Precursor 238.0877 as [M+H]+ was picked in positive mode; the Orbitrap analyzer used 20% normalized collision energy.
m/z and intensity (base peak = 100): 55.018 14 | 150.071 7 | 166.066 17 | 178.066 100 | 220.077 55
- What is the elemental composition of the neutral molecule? C12H12FNO3
- Which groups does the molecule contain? carboxylic acid; lactam; benzene ring; aryl fluoride
- Candidate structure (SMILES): O=C(O)CCN1C(=O)CCc2cc(F)ccc21
